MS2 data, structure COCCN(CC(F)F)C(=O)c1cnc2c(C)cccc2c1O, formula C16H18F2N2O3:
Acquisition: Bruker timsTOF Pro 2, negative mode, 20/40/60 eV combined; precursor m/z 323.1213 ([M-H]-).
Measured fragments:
182.060 35
183.057 30
196.064 23 C12H8N2O-
224.059 18 C13H8N2O2-
225.066 21 C13H9N2O2-
283.109 62 C16H15N2O3-
303.115 59 C16H16FN2O3-
323.121 100 C16H17F2N2O3-
